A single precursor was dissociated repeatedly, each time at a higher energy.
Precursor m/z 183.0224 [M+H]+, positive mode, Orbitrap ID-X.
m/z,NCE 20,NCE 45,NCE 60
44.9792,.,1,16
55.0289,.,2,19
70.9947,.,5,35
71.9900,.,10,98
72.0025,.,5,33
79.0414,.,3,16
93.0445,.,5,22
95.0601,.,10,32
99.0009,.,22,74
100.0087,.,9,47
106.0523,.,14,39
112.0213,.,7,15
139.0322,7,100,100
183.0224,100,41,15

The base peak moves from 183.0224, C7H7N2O2S+, at the lowest energy to 139.0322, C6H7N2S+, at the highest.
{"fragments": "139.0322 C6H7N2S+", "formula": "C7H6N2O2S", "smiles": "Cc1csc2ncc(C(=O)O)n12"}
